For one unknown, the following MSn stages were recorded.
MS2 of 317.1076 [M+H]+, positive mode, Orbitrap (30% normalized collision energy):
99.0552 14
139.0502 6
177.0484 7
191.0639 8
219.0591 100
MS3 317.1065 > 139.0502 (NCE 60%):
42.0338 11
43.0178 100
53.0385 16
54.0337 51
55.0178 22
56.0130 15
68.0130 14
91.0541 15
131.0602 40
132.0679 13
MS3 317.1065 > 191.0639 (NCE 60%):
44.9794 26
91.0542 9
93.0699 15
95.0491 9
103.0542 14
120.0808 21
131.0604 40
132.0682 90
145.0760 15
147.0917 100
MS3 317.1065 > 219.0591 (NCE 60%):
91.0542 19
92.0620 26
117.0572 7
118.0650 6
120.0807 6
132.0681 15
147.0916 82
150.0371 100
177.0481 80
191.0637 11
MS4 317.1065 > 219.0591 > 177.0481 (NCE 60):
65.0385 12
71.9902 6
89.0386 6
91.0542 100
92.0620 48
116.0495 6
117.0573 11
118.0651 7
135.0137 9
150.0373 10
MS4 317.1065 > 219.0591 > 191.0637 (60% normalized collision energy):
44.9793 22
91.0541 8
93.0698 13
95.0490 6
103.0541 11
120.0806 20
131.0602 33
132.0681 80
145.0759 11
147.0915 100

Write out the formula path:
C15H17N4O2S+ -(C9H10N2S)-> C6H7N2O2+
C15H17N4O2S+ -(C5H6N2O2)-> C10H11N2S+
C15H17N4O2S+ -(C4H6N2O)-> C11H11N2OS+ -(C2H2O)-> C9H9N2S+
C15H17N4O2S+ -(C4H6N2O)-> C11H11N2OS+ -(CO)-> C10H11N2S+
formula	C15H16N4O2S
smiles	Cc1cc(NC(=O)CSc2nc3cc(C)c(C)cc3[nH]2)no1
name	2-[(5,6-dimethyl-1H-benzimidazol-2-yl)sulfanyl]-N-(5-methyl-1,2-oxazol-3-yl)acetamide
